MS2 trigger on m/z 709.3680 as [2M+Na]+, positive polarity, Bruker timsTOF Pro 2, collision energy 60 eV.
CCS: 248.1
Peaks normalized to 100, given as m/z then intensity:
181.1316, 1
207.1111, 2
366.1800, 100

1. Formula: C19H25N3O3
2. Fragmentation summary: 366.1800 C19H25N3NaO3+
3. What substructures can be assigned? amide; benzene ring; pyridine
4. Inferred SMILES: CCN(CC)C(=O)CCCNC(=O)Cc1cc2ccccc2c(=O)[nH]1
5. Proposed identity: N,N-diethyl-4-[2-(1-oxo-1,2-dihydroisoquinolin-3-yl)acetamido]butanamide
